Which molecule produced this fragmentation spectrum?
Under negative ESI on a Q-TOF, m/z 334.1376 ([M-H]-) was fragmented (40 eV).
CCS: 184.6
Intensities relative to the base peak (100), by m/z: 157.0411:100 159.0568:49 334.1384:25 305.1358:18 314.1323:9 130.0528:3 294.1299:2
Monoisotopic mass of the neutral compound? 335.1445
Parent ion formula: C17H18F2N3O2-
Which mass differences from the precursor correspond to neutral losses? FH (hydrogen fluoride) to 314.1323
Identify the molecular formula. C17H19F2N3O2
What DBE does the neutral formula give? 9
Structure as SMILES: O=C(Nc1ccc(-c2cnco2)cc1)C1CCN(CC(F)F)CC1
Proper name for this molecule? 1-(2,2-difluoroethyl)-N-[4-(1,3-oxazol-5-yl)phenyl]piperidine-4-carboxamide
